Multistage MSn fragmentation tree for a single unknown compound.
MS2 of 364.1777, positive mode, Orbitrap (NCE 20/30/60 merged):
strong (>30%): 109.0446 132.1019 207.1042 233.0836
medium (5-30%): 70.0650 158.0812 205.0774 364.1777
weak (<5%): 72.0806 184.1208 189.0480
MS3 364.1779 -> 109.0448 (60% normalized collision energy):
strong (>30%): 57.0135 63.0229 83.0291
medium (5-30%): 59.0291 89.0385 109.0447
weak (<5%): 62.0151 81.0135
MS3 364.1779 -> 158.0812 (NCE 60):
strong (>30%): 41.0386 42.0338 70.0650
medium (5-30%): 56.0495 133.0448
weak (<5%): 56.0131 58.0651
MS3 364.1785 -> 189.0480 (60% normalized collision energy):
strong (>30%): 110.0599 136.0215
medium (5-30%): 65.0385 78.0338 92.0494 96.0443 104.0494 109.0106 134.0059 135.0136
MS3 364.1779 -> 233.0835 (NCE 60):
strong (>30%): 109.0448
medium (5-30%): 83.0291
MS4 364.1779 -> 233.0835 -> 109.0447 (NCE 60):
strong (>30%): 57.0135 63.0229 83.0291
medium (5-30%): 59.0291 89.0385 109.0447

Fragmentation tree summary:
C17H23FN5O3+ -(C10H17N5O3)-> C7H6F+
C17H23FN5O3+ -(C10H11FN4)-> C7H12NO3+
C17H23FN5O3+ -(C6H13NO2)-> C11H10FN4O+ -(C4H4N4O)-> C7H6F+
{"adduct": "[M+H]+", "formula": "C17H22FN5O3", "smiles": "Cc1c(NC(=O)N2CC(C)OC(CO)C2)nnn1Cc1cccc(F)c1"}
